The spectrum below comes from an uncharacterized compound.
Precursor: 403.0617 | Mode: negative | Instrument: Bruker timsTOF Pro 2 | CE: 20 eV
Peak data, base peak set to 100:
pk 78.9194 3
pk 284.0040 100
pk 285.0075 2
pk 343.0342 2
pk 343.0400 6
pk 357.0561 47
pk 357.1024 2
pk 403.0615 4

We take [M+HCOO]-, so the intact neutral weighs 403.0617 - 44.9982 = 358.0635 Da.
Elemental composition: C13H19BrN4O3, -1.6 ppm, RDBE 6.
Main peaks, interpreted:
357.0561 C13H18BrN4O3-, loss of formic acid from the adduct (CH2O2)
343.0400 C12H16BrN4O3-, loss of C2H4O2
284.0040 C10H11BrN3O2-, loss of C4H9NO3
78.9194 Br-, loss of C14H20N4O5; bromide
Putative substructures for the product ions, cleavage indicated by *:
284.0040 *C1(O)CCCN(c2ncc(Br)c(OC)n2)C1
On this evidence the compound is 2-[1-(5-bromo-4-methoxypyrimidin-2-yl)-3-hydroxypiperidin-3-yl]-N-methylacetamide (C13H19BrN4O3), SMILES CNC(=O)CC1(O)CCCN(c2ncc(Br)c(OC)n2)C1.
